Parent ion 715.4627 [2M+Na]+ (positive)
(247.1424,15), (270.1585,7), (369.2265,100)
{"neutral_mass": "346.2369", "formula": "C19H30N4O2", "fragments": "369.2265 C19H30N4NaO2+; 270.1585 C14H21N3NaO+; 247.1424 C12H20N2NaO2+", "smiles": "Cc1ccc(N(C)C(=O)CC2CCCN(C(=O)NCC(C)C)C2)nc1", "instrument": "Bruker timsTOF Pro 2", "collision_energy": "60 eV", "ccs": "278.4"}
